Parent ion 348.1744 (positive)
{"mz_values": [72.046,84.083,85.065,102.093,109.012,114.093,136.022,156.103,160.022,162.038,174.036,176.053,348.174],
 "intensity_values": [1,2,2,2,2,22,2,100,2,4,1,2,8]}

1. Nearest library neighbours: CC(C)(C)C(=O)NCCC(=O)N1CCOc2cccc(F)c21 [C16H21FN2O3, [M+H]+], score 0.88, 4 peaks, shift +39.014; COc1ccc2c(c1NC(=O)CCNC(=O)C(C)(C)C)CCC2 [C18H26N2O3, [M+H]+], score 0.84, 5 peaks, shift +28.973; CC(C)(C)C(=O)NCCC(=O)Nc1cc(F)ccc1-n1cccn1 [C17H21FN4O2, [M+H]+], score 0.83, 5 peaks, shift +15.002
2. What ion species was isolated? [M+H]+
3. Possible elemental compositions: C18H25N3O2S (+1.1 ppm), C15H26FN3O3S (-2.2 ppm), C12H27F2N3O4S (-5.5 ppm), C10H21F4N7O2 (-6.2 ppm); 51 CHNOPSFCl formulas within 10 ppm
4. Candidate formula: C18H25N3O2S
5. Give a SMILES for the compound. CC(C#N)CSc1ccccc1NC(=O)CCNC(=O)C(C)(C)C
6. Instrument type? Bruker timsTOF Pro 2
7. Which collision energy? stepped 20/40/60 eV
8. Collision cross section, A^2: 259.5
